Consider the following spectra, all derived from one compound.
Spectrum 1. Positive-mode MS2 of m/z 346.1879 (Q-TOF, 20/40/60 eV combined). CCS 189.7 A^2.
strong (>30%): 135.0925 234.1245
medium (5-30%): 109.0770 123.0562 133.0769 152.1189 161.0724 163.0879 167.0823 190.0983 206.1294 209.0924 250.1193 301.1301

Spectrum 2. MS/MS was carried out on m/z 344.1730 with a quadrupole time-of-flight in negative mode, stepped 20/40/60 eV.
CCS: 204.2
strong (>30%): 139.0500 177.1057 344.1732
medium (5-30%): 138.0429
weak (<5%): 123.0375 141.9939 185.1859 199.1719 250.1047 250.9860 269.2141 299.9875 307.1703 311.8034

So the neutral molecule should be 345.1806 from 346.1879 as [M+H]+, 345.1803 from 344.1730 as [M-H]-.
Q: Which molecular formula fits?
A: C17H23N5O3
Q: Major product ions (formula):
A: from the [M-H]- precursor, 177.1057 C10H13N2O-
Q: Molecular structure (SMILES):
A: n1(C)ncc(C2C(C(=O)Nc3c(C)noc3C)CC(=O)N2CC)c1C
